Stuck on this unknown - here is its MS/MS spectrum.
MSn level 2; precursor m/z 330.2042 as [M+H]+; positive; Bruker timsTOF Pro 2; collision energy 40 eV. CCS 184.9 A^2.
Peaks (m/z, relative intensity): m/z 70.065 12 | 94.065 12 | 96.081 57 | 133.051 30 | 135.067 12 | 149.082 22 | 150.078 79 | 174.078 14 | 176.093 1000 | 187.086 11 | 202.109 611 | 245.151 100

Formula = C16H23N7O
Smiles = CC(C(=O)NC1CC1)N1CCN(c2ncnc3c2ncn3C)CC1
